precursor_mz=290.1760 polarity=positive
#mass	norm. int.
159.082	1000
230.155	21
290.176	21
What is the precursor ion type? [M+H]+. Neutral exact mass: 289.1678. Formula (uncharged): C17H23NO3. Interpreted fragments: 159.082 C11H11O+. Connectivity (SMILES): CC(C)C(NC(=O)c1ccc2c(c1)CCCC2)C(=O)OC. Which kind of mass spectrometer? Bruker timsTOF Pro 2. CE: 20 eV. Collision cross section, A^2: 171.4.
